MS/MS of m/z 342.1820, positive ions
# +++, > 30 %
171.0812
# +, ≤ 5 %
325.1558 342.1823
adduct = [M+H]+
neutral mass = 341.1739
formula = C19H23N3O3
precursor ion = C19H24N3O3+
fragments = 171.0812 C12H11O+
groups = amide, methoxy, urea, benzene ring, piperidine
smiles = COc1ccc2cc(CNC(=O)C3CCCN(C(N)=O)C3)ccc2c1
instrument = Bruker timsTOF Pro 2
collision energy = 20 eV
ccs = 187.8
